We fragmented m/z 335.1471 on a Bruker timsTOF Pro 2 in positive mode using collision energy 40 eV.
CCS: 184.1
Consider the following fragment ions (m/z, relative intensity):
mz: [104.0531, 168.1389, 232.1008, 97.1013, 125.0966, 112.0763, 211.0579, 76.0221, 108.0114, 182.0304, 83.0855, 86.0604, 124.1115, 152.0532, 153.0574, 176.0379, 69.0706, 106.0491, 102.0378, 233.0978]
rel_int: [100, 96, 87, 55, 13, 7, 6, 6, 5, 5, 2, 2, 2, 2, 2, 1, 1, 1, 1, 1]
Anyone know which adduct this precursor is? [M+H]+. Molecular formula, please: C14H26N2O3S2. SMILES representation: CC1(C)CC(CC(=O)NCCS(=O)(=O)N2CCSCC2)C1.
